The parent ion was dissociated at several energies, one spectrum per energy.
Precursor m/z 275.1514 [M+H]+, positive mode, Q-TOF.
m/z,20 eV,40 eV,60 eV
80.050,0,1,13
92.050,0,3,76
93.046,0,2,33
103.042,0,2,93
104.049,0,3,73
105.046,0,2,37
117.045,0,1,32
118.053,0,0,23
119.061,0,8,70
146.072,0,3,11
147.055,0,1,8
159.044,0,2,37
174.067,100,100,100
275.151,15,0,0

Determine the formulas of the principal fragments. 174.067 C9H8N3O+; 146.072 C8H8N3+; 117.045 C7H5N2+; 93.046 C5H5N2+; 92.050 C6H6N+; 80.050 C5H6N+. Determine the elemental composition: C14H18N4O2. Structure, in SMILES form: Cn1ncc(C(=O)NCC2CCOC2)c1-n1cccc1.
